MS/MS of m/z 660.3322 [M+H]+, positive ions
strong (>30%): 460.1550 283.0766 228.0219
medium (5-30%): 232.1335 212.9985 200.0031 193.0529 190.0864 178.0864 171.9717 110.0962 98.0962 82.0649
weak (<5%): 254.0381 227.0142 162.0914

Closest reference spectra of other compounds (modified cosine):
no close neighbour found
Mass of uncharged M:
659.3257
What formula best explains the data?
C36H51Cl2N3O4
For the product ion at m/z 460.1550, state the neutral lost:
C12H24O2
In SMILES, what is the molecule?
CCCCCCCCCCCC(=O)OCN1C(=O)CCc2ccc(OCCCCN3CCN(c4cccc(Cl)c4Cl)CC3)cc21
Identify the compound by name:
Aripiprazole lauroxil
Instrument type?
Orbitrap ID-X
Energy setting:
NCE 20/30/60 merged
